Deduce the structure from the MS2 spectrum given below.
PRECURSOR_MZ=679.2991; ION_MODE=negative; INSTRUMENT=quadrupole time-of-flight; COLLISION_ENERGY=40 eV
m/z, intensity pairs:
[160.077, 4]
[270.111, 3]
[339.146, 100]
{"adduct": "[2M-H]-", "formula": "C18H20N4O3", "groups": "carboxylic acid; amide; benzene ring", "smiles": "C1Cc2cccc(C(=O)NC3CC(C(=O)O)CC3n3ccnn3)c2C1"}
